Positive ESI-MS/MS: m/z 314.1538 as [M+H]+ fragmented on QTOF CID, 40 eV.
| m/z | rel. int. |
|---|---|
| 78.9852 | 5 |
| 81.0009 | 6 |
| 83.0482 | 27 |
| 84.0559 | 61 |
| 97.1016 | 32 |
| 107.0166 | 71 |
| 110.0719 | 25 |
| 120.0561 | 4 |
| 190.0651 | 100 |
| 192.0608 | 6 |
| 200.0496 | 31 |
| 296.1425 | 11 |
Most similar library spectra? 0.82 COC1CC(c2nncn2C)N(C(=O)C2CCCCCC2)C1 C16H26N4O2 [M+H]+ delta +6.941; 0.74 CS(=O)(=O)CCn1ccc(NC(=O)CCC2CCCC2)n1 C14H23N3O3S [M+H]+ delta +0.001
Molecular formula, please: C14H23N3O3S
Top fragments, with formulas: 107.0166 C3H7O2S+, 97.1016 C7H13+, 84.0559 C3H6N3+
Suggested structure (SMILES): CS(=O)(=O)CCn1ccc(NC(=O)C2CCCCCC2)n1
